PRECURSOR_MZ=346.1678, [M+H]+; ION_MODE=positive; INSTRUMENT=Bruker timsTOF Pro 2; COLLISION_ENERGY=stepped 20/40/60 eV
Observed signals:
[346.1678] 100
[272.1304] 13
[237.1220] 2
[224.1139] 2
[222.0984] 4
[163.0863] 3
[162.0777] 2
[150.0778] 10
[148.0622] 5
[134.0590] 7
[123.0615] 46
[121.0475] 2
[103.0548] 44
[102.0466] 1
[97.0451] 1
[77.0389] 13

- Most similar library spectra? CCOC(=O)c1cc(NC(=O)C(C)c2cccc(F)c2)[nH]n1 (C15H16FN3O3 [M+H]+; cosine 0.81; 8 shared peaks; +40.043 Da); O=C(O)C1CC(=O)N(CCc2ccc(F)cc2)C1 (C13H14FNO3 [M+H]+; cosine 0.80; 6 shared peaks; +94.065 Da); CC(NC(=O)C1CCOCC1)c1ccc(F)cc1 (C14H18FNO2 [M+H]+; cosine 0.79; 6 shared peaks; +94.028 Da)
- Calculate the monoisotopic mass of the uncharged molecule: 345.1601
- Best-fit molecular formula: C17H20FN5O2
- Any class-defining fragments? 77.0389 = phenyl
- Which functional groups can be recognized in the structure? alcohol, benzene ring, imidazole, pyrimidine, aryl fluoride
- Identify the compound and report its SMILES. CN(CCc1ccc(F)cc1)c1ncnc2c1ncn2C(CO)CO
